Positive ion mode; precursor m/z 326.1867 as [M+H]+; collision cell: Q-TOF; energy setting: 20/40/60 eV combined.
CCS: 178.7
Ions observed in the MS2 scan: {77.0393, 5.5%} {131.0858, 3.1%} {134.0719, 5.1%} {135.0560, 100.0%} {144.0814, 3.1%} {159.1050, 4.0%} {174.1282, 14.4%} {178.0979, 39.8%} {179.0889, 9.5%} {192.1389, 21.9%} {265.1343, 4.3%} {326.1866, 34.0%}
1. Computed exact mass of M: 325.1790
2. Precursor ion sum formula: C19H24N3O2+
3. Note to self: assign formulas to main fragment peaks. 265.1343 C17H17N2O+; 192.1389 C12H18NO+; 178.0979 C9H12N3O+; 174.1282 C12H16N+; 159.1050 C11H13N+; 135.0560 C7H7N2O+; 134.0719 C7H8N3+; 77.0393 C6H5+
4. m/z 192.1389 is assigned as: C12H18NO+
5. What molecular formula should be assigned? C19H23N3O2
6. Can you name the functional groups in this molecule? amide, benzene ring, morpholine, pyrazole
7. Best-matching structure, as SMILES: Cc1ccc(C2CN(C(=O)c3n[nH]c4c3CCC4)CCO2)c(C)c1
